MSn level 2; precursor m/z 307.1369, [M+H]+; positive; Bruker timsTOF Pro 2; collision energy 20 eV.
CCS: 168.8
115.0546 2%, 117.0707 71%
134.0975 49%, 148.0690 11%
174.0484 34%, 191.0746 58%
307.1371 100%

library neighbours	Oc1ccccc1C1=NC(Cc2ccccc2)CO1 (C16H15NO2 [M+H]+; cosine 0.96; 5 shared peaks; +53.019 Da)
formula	C15H16F2N4O
fragments	191.0746 C6H9F2N4O+, 174.0484 C6H6F2N3O+, 148.0690 C5H8F2N3+
smiles	O=C(Nc1ccn(CC(F)F)n1)NC1Cc2ccccc2C1
